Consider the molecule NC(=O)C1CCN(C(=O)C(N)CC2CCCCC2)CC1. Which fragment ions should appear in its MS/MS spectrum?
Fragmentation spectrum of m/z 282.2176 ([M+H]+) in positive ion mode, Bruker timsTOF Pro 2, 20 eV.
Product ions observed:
m/z 112.0758   8 C6H10NO+; 126.1280   36 C8H16N+; 129.1025   100 C6H13N2O+; 265.1916   2 C15H25N2O2+; 282.2181   78 C15H28N3O2+.
CCS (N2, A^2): 170.8
